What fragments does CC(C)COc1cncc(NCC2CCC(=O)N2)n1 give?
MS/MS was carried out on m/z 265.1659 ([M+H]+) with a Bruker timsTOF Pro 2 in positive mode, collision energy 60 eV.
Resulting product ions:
- S (30-100%): 120.0555 [C6H6N3+]; 81.0444 [C4H5N2+]; 108.0562 [C5H6N3+]; 96.0322 [C4H4N2O+]; 95.0605 [C5H7N2+]
- M (5-30%): 93.0451 [C5H5N2+]; 95.0247 [C4H3N2O+]; 164.0817 [C8H10N3O+]; 68.0494 [C4H6N+]; 112.0507 [C4H6N3O+]; 70.0651 [C4H8N+]; 96.0551 [C4H6N3+]; 78.0336 [C5H4N+]; 110.0719 [C5H8N3+]; 80.0491 [C5H6N+]; 67.0291 [C3H3N2+]; 109.0765 [C6H9N2+]; 124.0510 [C5H6N3O+]; 92.0499; 84.0557 [C3H6N3+]
CCS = 166.9
